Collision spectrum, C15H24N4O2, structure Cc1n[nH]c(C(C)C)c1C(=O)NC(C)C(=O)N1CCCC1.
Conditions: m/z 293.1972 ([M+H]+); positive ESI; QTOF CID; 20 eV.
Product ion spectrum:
strong (>30%): 151.087 194.129 222.125
medium (5-30%): 72.081 143.118 293.198
CCS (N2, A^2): 179.4
